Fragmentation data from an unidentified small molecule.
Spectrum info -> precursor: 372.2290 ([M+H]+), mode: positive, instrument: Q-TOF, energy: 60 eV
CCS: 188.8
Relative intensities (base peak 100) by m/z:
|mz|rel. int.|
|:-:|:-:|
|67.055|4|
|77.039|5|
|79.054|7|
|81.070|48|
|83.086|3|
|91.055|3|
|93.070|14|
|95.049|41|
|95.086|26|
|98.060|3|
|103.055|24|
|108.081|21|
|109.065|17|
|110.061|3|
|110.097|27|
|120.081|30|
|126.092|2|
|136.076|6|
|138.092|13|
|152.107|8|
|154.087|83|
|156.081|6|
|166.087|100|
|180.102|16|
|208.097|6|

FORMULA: C21H29N3O3
SMILES: C1CCC2C(=O)N(CCC(=O)NCC(c3ccccc3)N(C)C)C(=O)C2C1
